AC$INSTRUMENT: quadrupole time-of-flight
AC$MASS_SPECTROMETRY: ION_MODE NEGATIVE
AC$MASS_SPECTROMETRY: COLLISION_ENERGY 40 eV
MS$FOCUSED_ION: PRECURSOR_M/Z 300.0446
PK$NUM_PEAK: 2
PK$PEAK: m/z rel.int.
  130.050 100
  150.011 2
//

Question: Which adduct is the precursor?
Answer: [M-H]-
Question: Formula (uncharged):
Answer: C13H13ClFNO4
Question: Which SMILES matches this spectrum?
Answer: O=C(O)C1CN(C(=O)Cc2c(F)cccc2Cl)CCO1
